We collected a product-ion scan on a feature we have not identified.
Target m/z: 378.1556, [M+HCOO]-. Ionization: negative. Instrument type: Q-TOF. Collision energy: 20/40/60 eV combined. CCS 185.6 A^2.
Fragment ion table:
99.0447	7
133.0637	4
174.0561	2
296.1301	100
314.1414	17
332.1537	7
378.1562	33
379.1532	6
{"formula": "C18H23NO5", "smiles": "OC1C(O)C=C(C(=O)N2CCOC(C)(c3ccccc3)C2)CC1O"}
